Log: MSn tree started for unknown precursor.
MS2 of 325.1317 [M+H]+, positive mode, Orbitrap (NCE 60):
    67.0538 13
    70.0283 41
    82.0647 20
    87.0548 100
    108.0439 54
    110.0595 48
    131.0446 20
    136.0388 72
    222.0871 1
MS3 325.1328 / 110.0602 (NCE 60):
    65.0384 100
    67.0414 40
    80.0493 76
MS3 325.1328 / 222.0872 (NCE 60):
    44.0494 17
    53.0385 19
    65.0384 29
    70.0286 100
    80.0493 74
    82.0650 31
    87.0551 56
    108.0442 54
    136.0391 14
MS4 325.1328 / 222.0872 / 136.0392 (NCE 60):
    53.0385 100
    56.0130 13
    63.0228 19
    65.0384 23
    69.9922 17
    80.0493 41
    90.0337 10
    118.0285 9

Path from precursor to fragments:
C14H21N4O3S+, minus C8H13N3O2S gives C6H8NO+
C14H21N4O3S+, minus C4H9NS gives C10H12N3O3+, minus C3H6N2O gives C7H6NO2+
Question: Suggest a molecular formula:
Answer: C14H20N4O3S
Question: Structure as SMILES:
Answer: O=C1NCCN1C(=O)NCC(c1ccco1)N1CCSCC1
